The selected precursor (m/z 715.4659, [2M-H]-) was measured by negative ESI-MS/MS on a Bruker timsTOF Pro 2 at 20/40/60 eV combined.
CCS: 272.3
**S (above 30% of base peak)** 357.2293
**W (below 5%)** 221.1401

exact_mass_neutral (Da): 358.2369
Determine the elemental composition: C20H30N4O2
Looking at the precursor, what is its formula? C40H59N8O4-
Major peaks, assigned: 357.2293 C20H29N4O2-
Detected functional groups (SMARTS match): amide, pyrrolidine, pyrazole
Proposed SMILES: Cc1c[nH]nc1C(=O)NCC1CN(C(=O)C2CC3CCC2CC3)CC1C
Compound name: N-[(1-{bicyclo[2.2.2]octane-2-carbonyl}-4-methylpyrrolidin-3-yl)methyl]-4-methyl-1H-pyrazole-3-carboxamide
